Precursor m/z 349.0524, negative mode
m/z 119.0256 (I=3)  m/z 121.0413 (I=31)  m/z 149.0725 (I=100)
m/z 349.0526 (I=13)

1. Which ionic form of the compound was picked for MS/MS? [M-H]-
2. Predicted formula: C17H16Cl2N2O2
3. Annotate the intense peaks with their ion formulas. 149.0725 C8H9N2O-; 121.0413 C6H5N2O-; 119.0256 C6H3N2O-
4. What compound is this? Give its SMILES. O=C(CCc1ccc(Cl)cc1Cl)N1CCCc2cc[nH]c(=O)c21
5. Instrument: Bruker timsTOF Pro 2
6. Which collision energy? 20/40/60 eV combined
7. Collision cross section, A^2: 181.1
